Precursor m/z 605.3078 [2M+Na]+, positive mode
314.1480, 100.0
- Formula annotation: C15H21N3O3
- Formula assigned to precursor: C30H42N6NaO6+
- Fragment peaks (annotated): 314.1480 C15H21N3NaO3+
- Determine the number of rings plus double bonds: 7
- MS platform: Bruker timsTOF Pro 2
- Energy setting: 40 eV
- Collision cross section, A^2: 236.8
